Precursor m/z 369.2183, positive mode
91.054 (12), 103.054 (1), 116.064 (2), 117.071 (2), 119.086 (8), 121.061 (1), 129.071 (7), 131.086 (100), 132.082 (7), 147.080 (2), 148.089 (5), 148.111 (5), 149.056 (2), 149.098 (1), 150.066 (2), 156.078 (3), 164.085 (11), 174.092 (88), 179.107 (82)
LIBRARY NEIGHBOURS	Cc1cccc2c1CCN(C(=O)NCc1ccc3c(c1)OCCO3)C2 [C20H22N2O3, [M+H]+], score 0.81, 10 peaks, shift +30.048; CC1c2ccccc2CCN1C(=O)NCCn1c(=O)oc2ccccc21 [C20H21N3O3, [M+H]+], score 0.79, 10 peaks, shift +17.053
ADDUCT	[M+H]+
NEUTRAL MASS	368.2100
CANDIDATE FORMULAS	C14H30ClFN6O2 (+2.0 ppm), C22H28N2O3 (+2.8 ppm), C27H28O (-8.1 ppm), C15H33N2O6P (+9.2 ppm); 44 CHNOPSFCl formulas within 10 ppm
FORMULA	C22H28N2O3
RDBE	10
NAME	N-[1-(3,4-dimethoxy-2-methylphenyl)ethyl]-2,3,4,5-tetrahydro-1H-3-benzazepine-3-carboxamide
SMILES	C1Cc2ccccc2CCN1C(=O)NC(C)c1ccc(OC)c(OC)c1C
INSTRUMENT	Bruker timsTOF Pro 2
COLLISION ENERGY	40 eV
CCS	274.5
